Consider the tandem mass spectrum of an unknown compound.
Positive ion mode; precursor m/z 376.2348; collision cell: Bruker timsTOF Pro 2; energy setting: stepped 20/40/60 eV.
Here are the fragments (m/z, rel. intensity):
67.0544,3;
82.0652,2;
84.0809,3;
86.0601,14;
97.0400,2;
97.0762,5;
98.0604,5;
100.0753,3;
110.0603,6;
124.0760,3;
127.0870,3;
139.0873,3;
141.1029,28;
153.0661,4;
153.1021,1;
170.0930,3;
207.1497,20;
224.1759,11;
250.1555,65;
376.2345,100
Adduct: [M+H]+
Formula: C19H29N5O3
Groups: lactam; tertiary amine; urea; piperazine
Smiles: CCc1onc(C)c1NC(=O)NC1CCC(N2CCN3C(=O)CCC3C2)C1
Name: 3-(5-ethyl-3-methyl-1,2-oxazol-4-yl)-1-(3-{6-oxo-octahydropyrrolo[1,2-a]pyrazin-2-yl}cyclopentyl)urea
